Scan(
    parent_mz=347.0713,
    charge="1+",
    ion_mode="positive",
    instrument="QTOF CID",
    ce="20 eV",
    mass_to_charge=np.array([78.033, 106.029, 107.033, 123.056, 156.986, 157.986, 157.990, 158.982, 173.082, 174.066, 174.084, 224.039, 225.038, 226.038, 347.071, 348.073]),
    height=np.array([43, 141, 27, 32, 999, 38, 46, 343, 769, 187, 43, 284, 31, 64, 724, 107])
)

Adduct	[M+H]+
Formula	C16H12ClFN4O2
Groups	amide, benzene ring, pyridine, aryl fluoride, aryl chloride
Smiles	c1ccc(-c2nc(CCNC(=O)c3cc(Cl)ccc3F)no2)nc1
